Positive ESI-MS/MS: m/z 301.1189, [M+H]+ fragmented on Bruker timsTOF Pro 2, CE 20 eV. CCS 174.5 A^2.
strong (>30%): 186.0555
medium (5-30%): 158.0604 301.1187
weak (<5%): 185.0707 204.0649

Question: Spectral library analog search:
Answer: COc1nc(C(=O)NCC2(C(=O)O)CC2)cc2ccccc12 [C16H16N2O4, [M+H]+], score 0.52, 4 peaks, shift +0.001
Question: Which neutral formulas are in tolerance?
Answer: C13H17FN2O5 (-1.8 ppm), C16H16N2O4 (+2.1 ppm), C13H23ClF2OS (-3.3 ppm), C9H13FN8O3 (+7.2 ppm); 42 CHNOPSFCl formulas within 10 ppm
Question: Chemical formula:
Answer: C16H16N2O4
Question: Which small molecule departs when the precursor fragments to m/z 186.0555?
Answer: C5H9NO2
Question: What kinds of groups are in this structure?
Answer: carboxylic acid; amide; benzene ring; pyridine
Question: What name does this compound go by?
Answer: (1r,3r)-3-(4-methyl-1-oxo-1,2-dihydroisoquinoline-3-amido)cyclobutane-1-carboxylic acid
Question: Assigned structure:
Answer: Cc1c(C(=O)NC2CC(C(=O)O)C2)[nH]c(=O)c2ccccc12
